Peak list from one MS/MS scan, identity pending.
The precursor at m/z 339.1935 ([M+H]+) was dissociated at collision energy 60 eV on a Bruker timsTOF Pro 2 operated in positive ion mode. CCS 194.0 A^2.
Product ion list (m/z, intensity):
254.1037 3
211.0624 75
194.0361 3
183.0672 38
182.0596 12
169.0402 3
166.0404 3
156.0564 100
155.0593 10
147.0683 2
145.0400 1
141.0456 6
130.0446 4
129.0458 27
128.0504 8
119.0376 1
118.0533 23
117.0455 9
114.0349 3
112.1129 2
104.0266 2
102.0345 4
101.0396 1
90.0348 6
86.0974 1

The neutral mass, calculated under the [M+H]+ assumption, is 339.1935 - 1.0073 = 338.1862 Da.
Searched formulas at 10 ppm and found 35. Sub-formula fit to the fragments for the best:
C18H22N6O +2.1 ppm, 95%
C14H27FN2O6 +2.7 ppm, 37%
C18H30N2S2 +3.5 ppm, 35%
C10H26N8O3S +4.0 ppm, 42%
Best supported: C18H22N6O, mass error +2.1 ppm, RDBE 11.
Fragment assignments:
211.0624 C11H7N4O+, loss of C7H16N2
183.0672 C10H7N4+, loss of C8H16N2O
156.0564 C9H6N3+, loss of C9H17N3O
141.0456 C9H5N2+, loss of C9H18N4O
128.0504 C9H6N+, loss of C9H17N5O
Each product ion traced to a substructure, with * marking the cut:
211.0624 *C(=O)c1ccc(-n2ncc(C#N)c2N)cc1
183.0672 *c1ccc(-n2ncc(C#N)c2N)cc1
156.0564 *c1ccc(-n2ncc(*)c2N)cc1
Record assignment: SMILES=N#Cc1cnn(-c2ccc(C(=O)NCCN3CCCCC3)cc2)c1N; formula=C18H22N6O
